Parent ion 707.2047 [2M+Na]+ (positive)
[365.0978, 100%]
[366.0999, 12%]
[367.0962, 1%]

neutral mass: 342.1072
formula: C15H22N2O3S2
instrument: Bruker timsTOF Pro 2
collision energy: 20/40/60 eV combined
ccs: 258.4
